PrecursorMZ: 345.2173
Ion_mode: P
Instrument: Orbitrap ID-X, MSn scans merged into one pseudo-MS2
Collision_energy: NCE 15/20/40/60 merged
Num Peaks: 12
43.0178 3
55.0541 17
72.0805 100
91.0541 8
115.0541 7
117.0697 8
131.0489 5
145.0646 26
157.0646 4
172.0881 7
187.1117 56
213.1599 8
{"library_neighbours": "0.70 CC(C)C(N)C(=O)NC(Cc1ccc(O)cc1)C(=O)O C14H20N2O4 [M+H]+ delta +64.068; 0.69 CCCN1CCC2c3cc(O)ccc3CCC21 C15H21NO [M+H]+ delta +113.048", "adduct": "[M+H]+", "candidate_formulas": "C20H28N2O3 (+0.1 ppm), C12H30ClFN6O2 (-0.7 ppm), C14H29N6O2P (+3.1 ppm), C13H25FN8O2 (+4.6 ppm), C18H33O4P (-4.7 ppm); 15 CHNOPSFCl formulas within 5 ppm", "formula": "C20H28N2O3", "fragments": "213.1599 C11H21N2O2+; 187.1117 C13H15O+; 172.0881 C12H12O+; 145.0646 C10H9O+; 117.0697 C9H9+; 91.0541 C7H7+; 72.0805 C4H10N+; 55.0541 C4H7+", "smiles": "Cc1c(C(NC(=O)NC2CCC(O)CC2)C(C)C)oc2ccccc12"}
